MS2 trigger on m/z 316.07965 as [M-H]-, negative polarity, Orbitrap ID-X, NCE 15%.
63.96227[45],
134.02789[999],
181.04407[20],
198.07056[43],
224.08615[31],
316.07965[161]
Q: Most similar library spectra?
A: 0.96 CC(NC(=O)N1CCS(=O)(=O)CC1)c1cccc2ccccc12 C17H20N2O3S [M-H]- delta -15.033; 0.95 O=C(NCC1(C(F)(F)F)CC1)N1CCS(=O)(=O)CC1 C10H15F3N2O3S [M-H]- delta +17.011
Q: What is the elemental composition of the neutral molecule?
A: C12H19N3O3S2
Q: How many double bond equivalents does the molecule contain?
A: 5
Q: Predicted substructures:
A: sulfone; urea; thiazole
Q: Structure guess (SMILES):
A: CCC(NC(=O)N1CCS(=O)(=O)CC1)c1nc(C)cs1
Q: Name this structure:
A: N-[1-(4-methyl-1,3-thiazol-2-yl)propyl]-1,1-dioxo-1lambda6-thiomorpholine-4-carboxamide
